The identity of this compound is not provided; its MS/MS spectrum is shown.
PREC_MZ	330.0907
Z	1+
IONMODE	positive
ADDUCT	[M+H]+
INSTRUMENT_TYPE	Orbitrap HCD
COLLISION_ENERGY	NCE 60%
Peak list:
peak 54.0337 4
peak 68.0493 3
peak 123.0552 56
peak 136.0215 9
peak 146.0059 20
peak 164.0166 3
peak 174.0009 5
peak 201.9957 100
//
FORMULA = C16H15N3O3S
SMILES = O=C(Nc1c(C(=O)OC)sc2ccccc12)c1c(C)cnn1C
